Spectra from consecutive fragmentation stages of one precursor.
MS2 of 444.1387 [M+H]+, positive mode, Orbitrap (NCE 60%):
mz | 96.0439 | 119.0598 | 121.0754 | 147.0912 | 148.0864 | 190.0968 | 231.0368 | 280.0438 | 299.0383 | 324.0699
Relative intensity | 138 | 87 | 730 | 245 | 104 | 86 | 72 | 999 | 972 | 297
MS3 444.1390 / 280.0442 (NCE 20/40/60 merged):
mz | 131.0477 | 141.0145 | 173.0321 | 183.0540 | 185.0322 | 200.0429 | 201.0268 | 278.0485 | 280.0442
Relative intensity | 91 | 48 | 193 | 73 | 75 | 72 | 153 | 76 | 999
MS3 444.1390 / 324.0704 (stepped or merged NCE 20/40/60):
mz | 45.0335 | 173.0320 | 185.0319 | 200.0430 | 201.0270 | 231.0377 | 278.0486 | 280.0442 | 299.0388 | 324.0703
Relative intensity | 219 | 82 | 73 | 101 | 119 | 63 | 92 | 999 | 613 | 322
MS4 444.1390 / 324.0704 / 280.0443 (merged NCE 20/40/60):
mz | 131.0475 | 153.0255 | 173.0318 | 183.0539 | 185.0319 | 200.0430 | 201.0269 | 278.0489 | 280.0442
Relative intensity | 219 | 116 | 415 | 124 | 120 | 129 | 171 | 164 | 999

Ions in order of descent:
C20H17F3N7O2+, minus C9H12N2O gives C11H5F3N5O+
C20H17F3N7O2+, minus C7H8N2 gives C13H9F3N5O2+, minus C2H4O gives C11H5F3N5O+
FORMULA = C20H16F3N7O2
SMILES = O=C(c1nc2nc(-c3ccco3)cc(C(F)(F)F)n2n1)N1CCN(c2ccccn2)CC1
NAME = 1-[5-(FURAN-2-YL)-7-(TRIFLUOROMETHYL)-[1,2,4]TRIAZOLO[1,5-A]PYRIMIDINE-2-CARBONYL]-4-(PYRIDIN-2-YL)PIPERAZINE
